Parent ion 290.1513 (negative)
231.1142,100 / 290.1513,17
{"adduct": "[M-H]-", "candidate_formulas": "C15H21N3O3 (+1.0 ppm), C8H21N9OS (-1.4 ppm), C13H26NO4P (-4.7 ppm), C15H21F4N (-8.4 ppm); 14 CHNOPSFCl formulas within 10 ppm", "formula": "C15H21N3O3", "fragments": "231.1142 C13H15N2O2-", "smiles": "NC(=O)CC1(O)CCCN(C(=O)c2cc[nH]c2C2CC2)C1", "instrument": "Bruker timsTOF Pro 2", "collision_energy": "20 eV", "ccs": "165.9"}
